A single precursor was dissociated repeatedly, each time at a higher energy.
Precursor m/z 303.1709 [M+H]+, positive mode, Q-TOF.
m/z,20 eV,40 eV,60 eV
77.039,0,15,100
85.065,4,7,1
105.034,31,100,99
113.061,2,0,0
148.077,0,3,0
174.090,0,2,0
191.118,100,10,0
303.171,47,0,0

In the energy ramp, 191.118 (C11H15N2O+) starts as the base peak and 77.039 (C6H5+) ends as it.
{"fragments": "191.118 C11H15N2O+; 105.034 C7H5O+; 77.039 C6H5+", "formula": "C17H22N2O3", "smiles": "O=C(c1ccccc1)N1CCN(C(=O)C2CCOCC2)CC1"}
